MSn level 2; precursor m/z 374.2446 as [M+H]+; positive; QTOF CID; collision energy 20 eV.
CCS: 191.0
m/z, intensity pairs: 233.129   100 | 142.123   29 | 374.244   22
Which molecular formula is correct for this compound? C21H31N3O3
Enter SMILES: COc1cccc(N2CCC(CNC(=O)N3CCOCC4(CCC4)C3)C2)c1
